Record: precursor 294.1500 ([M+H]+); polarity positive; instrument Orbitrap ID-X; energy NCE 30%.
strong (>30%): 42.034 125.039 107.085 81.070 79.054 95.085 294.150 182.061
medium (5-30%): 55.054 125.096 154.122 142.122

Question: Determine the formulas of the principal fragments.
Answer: 125.039 C7H6FO+; 107.085 C8H11+; 81.070 C6H9+; 79.054 C6H7+; 42.034 C2H4N+
Question: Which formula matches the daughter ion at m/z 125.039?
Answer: C7H6FO+
Question: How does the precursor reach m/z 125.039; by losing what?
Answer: C9H15NO2
Question: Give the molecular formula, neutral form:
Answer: C16H20FNO3
Question: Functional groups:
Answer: amide; benzene ring; aryl fluoride
Question: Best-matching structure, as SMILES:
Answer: O=C(COc1cccc(F)c1)N1CC(C2CCOCC2)C1
